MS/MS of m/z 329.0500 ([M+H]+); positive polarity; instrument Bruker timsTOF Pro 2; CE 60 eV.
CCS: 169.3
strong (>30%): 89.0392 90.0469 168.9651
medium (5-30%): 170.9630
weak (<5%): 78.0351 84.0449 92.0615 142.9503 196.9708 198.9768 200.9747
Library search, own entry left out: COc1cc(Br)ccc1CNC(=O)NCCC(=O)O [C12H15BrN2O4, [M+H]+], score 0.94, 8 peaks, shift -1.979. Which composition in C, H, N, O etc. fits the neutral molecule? C13H17BrN2O3. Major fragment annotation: 198.9768 C8H8BrO+, 168.9651 C7H6Br+, 90.0469 C7H6+, 89.0392 C7H5+. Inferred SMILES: COc1cc(Br)ccc1CNC(=O)N1CC(CO)C1. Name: N-[(4-bromo-2-methoxyphenyl)methyl]-3-(hydroxymethyl)azetidine-1-carboxamide.
